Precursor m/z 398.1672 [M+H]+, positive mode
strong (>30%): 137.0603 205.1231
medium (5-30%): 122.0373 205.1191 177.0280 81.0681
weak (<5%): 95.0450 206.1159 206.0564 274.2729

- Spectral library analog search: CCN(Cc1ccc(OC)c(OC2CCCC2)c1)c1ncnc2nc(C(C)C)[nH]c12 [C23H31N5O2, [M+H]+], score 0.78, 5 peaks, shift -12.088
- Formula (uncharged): C19H22F3N3O3
- Assigned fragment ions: 177.0280 C6H4F3N2O+; 81.0681 C6H9+
- Assigned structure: COc1ccc(CNC(=O)c2cnn(CC(F)(F)F)c2)cc1OC1CCCC1
- MS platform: Bruker timsTOF Pro 2
- Energy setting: stepped 20/40/60 eV
- CCS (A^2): 208.0
